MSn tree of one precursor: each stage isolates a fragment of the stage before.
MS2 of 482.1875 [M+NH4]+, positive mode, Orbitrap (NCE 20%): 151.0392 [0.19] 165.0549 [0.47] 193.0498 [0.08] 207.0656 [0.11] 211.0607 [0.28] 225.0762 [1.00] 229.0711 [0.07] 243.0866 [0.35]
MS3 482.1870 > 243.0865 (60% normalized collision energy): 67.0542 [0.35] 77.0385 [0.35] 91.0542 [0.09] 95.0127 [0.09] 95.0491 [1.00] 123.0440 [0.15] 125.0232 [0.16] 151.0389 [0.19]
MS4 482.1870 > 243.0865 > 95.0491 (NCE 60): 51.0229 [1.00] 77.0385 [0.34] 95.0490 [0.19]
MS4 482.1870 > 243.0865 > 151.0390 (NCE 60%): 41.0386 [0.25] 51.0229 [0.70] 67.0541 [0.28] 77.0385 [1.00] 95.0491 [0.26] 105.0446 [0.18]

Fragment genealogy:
C19H32NO13+ -(C8H17NO7)-> C11H15O6+ -(C5H8O5)-> C6H7O+
C19H32NO13+ -(C8H17NO7)-> C11H15O6+ -(C3H8O3)-> C8H7O3+
Write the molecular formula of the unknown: C19H28O13
Identify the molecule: Diderroside
Structure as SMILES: COC(=O)C1=COC(OC2OC(CO)C(O)C(O)C2O)C(C(C)OC(C)=O)C1CC(=O)O
